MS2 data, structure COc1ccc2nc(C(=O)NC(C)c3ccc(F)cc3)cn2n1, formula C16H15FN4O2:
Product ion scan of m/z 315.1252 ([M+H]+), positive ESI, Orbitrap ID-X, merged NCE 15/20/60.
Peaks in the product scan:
193.072:100  123.060:40  103.054:34  95.049:2
